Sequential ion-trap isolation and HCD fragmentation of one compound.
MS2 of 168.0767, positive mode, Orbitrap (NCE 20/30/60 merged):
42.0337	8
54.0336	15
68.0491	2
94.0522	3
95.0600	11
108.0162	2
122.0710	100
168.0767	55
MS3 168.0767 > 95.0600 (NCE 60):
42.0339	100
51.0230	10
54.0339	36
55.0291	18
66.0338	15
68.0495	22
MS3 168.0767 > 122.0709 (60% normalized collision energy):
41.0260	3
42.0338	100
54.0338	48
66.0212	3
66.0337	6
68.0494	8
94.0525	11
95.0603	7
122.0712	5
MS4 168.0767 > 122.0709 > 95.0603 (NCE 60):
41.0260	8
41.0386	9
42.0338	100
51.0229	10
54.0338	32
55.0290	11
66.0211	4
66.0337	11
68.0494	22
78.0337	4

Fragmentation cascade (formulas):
C7H10N3O2+ -(C2H3NO2)-> C5H7N2+
C7H10N3O2+ -(CH2O2)-> C6H8N3+ -(CHN)-> C5H7N2+
adduct: [M+H]+
formula: C7H9N3O2
smiles: Cc1cc(NCC(=O)O)ncn1
name: 2-[(6-methylpyrimidin-4-yl)amino]acetic Acid
